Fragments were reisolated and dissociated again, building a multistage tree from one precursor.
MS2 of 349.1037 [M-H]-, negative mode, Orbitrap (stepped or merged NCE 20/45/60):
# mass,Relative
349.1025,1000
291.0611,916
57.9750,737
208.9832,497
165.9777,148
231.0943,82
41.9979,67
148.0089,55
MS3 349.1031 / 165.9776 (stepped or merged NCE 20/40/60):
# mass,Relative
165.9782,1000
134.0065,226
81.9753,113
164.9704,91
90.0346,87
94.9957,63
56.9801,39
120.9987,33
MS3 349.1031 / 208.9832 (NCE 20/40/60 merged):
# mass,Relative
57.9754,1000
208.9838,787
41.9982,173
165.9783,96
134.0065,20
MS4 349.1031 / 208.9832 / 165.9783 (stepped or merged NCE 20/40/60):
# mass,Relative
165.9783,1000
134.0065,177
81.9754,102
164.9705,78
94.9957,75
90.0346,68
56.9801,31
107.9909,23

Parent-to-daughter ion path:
C17H21N2O2S2-, minus C9H16O gives C8H5N2OS2-, minus CHNO gives C7H4NS2-
{"formula": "C17H22N2O2S2", "smiles": "CC1(C)Cc2c(sc3[nH]c(=S)n(C4CCCCC4)c(=O)c23)CO1"}
